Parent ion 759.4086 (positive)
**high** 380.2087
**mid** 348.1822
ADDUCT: [2M+H]+
FORMULA: C21H25N5O2
FRAGMENTS: 380.2087 C21H26N5O2+, 348.1822 C20H22N5O+
SMILES: COC(=O)c1cc(CNc2cc(-c3nnc4n3CCCCC4)ccc2C)c[nH]1
INSTRUMENT: Bruker timsTOF Pro 2
COLLISION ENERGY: stepped 20/40/60 eV
CCS: 273.6
